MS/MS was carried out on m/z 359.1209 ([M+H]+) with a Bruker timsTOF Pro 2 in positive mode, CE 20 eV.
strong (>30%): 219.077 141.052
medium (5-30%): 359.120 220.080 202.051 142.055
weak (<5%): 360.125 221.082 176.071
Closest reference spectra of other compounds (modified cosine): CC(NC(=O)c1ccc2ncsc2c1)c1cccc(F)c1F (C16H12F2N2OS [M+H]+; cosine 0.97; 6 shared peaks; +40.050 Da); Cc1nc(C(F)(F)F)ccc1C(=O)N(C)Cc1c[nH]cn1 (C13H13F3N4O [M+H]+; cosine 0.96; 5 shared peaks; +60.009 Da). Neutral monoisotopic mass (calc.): 358.1129. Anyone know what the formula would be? C19H16F2N2O3. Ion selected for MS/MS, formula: C19H17F2N2O3+. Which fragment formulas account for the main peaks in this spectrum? 219.077 C11H11N2O3+; 202.051 C11H8NO3+; 176.071 C10H10NO2+; 141.052 C8H7F2+. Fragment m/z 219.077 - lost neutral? C8H6F2. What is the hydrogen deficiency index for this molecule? 12. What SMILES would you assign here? C(C)(NC(=O)c1ccc(N2C(=O)CCC2=O)cc1)c1ccc(F)cc1F.
